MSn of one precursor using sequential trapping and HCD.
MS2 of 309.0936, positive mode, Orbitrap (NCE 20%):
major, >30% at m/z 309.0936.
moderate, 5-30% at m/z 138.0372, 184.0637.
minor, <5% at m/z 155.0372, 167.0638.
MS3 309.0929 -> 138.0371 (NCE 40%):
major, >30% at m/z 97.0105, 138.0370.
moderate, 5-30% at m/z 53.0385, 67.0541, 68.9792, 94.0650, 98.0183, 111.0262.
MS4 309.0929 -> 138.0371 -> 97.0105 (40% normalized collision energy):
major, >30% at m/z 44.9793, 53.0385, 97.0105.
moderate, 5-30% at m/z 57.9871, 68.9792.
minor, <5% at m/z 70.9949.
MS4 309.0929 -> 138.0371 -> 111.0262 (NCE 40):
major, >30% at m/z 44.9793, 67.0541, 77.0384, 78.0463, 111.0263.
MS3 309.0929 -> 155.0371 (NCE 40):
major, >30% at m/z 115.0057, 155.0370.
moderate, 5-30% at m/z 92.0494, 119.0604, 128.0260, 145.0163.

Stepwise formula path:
C14H18ClN4S+ -(C7H10ClN3)-> C7H8NS+ -(C2H3N)-> C5H5S+
C14H18ClN4S+ -(C7H10ClN3)-> C7H8NS+ -(CHN)-> C6H7S+
C14H18ClN4S+ -(C7H10N2S)-> C7H8ClN2+
{"adduct": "[M+H]+", "formula": "C14H17ClN4S", "smiles": "c12nc(CN3CC(Cn4cc(Cl)cn4)C3)sc1CCC2"}
